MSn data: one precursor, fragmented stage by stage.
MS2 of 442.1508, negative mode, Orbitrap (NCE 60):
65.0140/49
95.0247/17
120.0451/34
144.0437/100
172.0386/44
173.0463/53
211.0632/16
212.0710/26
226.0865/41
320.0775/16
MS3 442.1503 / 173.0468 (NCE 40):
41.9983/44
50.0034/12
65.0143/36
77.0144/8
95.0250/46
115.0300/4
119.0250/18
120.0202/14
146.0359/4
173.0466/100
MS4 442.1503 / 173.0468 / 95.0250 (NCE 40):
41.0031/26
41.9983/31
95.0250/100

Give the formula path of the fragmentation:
C24H20N5O4-, minus C16H15NO3 gives C8H5N4O-, minus C4H2N2 gives C4H3N2O-
1. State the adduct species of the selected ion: [M-H]-
2. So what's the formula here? C24H21N5O4
3. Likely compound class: Diphenylmethanes
4. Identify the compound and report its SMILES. COc1ccc(C(NC(=O)c2cnc(-c3cccnn3)[nH]c2=O)c2ccc(OC)cc2)cc1
